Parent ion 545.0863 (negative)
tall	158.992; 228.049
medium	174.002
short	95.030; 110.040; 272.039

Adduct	[2M-H]-
Formula	C11H12FNO4S
Fragments	158.992 C6H4FO2S-
Groups	carboxylic acid; sulfonamide; benzene ring; pyrrolidine; aryl fluoride
Smiles	O=C(O)C1CCN(S(=O)(=O)c2cccc(F)c2)C1
Instrument	Bruker timsTOF Pro 2
Collision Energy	60 eV
Ccs	208.1
